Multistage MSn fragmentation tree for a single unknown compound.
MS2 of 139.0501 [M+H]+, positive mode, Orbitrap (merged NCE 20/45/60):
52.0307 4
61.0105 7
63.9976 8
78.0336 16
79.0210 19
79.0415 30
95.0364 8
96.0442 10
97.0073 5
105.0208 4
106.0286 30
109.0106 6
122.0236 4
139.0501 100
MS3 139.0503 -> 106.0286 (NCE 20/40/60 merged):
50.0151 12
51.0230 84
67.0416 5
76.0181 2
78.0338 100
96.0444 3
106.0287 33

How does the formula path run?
C6H7N2O2+ -(H3NO)-> C6H4NO+
FORMULA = C6H6N2O2
CLASS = Pyridinecarboxylic acids and derivatives
SMILES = NC(=O)c1ccc[n+]([O-])c1
NAME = Nicotinamide N-oxide
